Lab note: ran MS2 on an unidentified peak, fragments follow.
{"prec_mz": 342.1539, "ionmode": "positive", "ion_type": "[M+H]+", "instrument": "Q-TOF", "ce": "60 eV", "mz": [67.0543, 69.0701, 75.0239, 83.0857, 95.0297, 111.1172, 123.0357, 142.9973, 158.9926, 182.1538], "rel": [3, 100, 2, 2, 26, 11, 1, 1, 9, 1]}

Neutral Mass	341.1461
Formula	C17H24FNO3S
Rdbe	6
Name	N-[2-(4-fluorobenzenesulfonyl)ethyl]-4,4-dimethylcyclohexane-1-carboxamide
Smiles	CC1(C)CCC(C(=O)NCCS(=O)(=O)c2ccc(F)cc2)CC1
